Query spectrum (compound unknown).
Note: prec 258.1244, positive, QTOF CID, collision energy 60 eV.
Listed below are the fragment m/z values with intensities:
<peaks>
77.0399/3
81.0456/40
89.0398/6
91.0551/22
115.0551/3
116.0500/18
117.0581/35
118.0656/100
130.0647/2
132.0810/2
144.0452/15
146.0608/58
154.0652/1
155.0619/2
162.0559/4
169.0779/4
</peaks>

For [M+H]+ the neutral molecule weighs 258.1244 - 1.0073 = 257.1171.
Candidates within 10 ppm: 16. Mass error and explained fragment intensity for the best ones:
C11H16FN3O3 -1.7 ppm, 68%
C14H15N3O2 +2.7 ppm, 98%
C9H16ClN7 +6.0 ppm, 89%
C7H12FN9O +8.7 ppm, 97%
Peak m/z 169.0779 is consistent with C11H9N2+, a subformula of C14H15N3O2 but not of C7H12FN9O.
The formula C14H15N3O2 best accounts for the observed fragments, at +2.7 ppm and RDBE 9.
Here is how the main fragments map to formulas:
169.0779 C11H9N2+, loss of C3H7NO2
146.0608 C9H8NO+, loss of C5H8N2O
144.0452 C9H6NO+, loss of C5H10N2O
118.0656 C8H8N+, loss of C6H8N2O2
117.0581 C8H7N+, loss of C6H9N2O2
116.0500 C8H6N+, loss of C6H10N2O2
91.0551 C7H7+, loss of C7H9N3O2; benzyl/tropylium
89.0398 C7H5+, loss of C7H11N3O2
81.0456 C4H5N2+, loss of C10H11NO2
Possible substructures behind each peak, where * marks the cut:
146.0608 *C(=O)c1ccc2c(c1)CCN2*
144.0452 *C(=O)c1ccc2c(c1)CCN2*
118.0656 *c1ccc2c(c1)CCN2*
117.0581 *c1ccc2c(c1)CCN2*
With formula C14H15N3O2, the structure that explains the spectrum is COC(=O)c1ccc2c(c1)CCN2Cc1cc[nH]n1.
